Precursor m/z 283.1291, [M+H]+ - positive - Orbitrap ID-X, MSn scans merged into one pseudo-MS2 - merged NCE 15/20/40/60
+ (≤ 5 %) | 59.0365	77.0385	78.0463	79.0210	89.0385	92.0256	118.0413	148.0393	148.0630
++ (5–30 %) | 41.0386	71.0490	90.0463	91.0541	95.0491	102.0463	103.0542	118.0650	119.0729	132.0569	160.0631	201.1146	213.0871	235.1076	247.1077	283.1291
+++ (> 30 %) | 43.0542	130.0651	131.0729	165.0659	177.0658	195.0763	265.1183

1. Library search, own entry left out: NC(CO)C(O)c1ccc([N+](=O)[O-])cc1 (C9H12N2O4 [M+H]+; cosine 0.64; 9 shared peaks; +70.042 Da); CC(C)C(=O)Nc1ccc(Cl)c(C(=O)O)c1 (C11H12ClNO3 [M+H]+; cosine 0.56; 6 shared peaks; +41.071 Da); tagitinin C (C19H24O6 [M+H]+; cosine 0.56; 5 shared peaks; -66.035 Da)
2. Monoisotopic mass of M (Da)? 282.1216
3. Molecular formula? C13H18N2O5
4. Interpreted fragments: 265.1183 C13H17N2O4+, 195.0763 C9H11N2O3+, 165.0659 C8H9N2O2+
5. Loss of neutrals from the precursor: H2O (water) to 265.1183
6. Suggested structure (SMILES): CC(C)C(=O)NC(CO)C(O)c1ccc([N+](=O)[O-])cc1
7. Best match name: Corynecin III
